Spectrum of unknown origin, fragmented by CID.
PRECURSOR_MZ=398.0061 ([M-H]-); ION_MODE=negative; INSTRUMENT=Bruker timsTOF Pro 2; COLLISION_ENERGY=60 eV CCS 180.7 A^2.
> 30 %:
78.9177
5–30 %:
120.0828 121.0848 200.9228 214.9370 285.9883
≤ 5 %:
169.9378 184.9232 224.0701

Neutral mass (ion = [M-H]-): 398.0061 + 1.0073 = 399.0134 Da.
Elemental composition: C16H18BrNO4S, -1.5 ppm, RDBE 8.
Fragment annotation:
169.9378 C6H3BrO-, loss of C10H14NO3S
120.0828 C8H10N-, loss of C8H7BrO4S
78.9177 Br-, loss of C16H17NO4S; bromide
Formula C16H18BrNO4S - structure COc1cc(S(=O)(=O)Nc2cccc(C)c2C)c(OC)cc1Br.
